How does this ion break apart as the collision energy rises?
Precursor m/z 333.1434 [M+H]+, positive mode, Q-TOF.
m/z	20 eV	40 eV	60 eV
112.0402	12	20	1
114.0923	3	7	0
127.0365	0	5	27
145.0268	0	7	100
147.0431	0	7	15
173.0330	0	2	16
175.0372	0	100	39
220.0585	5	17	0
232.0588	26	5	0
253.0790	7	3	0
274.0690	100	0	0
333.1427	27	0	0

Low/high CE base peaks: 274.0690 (C12H11F3NO3+) / 145.0268 (C7H4F3+).
{"formula": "C15H19F3N2O3", "smiles": "CC(C)NC(=O)CCNC(=O)COc1ccc(C(F)(F)F)cc1"}
